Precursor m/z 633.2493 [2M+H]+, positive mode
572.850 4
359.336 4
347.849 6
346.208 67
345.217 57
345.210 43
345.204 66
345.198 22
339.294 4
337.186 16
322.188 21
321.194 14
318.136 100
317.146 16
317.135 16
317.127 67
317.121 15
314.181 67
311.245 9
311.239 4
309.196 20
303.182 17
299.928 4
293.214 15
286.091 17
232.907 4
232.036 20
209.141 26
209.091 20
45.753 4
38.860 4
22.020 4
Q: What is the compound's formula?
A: C12H20N4O4S
Q: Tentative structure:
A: CNCC1CCCN1S(=O)(=O)c1cn(C)c(=O)n(C)c1=O
Q: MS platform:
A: Bruker timsTOF Pro 2
Q: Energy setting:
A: stepped 20/40/60 eV
Q: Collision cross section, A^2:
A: 235.8
